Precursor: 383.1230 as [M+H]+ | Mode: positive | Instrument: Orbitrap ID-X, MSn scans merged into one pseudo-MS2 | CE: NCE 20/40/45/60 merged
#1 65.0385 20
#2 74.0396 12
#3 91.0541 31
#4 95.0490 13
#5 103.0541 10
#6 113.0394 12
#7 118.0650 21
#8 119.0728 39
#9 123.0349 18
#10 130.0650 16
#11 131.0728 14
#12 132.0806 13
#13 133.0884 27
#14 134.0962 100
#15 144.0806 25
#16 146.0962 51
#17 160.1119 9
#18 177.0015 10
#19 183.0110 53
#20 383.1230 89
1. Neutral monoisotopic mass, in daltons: 382.1163
2. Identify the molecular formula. C18H20F2N2O3S
3. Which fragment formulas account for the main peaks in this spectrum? 183.0110 C8H7O3S+, 146.0962 C10H12N+, 134.0962 C9H12N+, 119.0728 C8H9N+, 91.0541 C7H7+
4. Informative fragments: 91.0541 = benzyl/tropylium
5. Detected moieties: tertiary amine; sulfonamide; benzene ring; piperazine
6. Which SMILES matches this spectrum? CN1CCN(S(=O)(=O)c2ccccc2OC(F)F)C(c2ccccc2)C1
